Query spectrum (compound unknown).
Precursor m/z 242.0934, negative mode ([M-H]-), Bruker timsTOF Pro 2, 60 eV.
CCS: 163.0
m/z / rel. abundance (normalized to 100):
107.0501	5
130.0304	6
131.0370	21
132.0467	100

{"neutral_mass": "243.1008", "precursor_ion": "C13H12N3O2-", "fragments": "132.0467 C8H6NO-, 131.0370 C8H5NO-, 130.0304 C8H4NO-", "formula": "C13H13N3O2", "rdbe": "9", "groups": "amide, phenol, benzene ring, pyrazole", "smiles": "Cn1cc(C(=O)N2Cc3ccc(O)cc3C2)cn1", "name": "2-(1-methyl-1H-pyrazole-4-carbonyl)-2,3-dihydro-1H-isoindol-5-ol"}
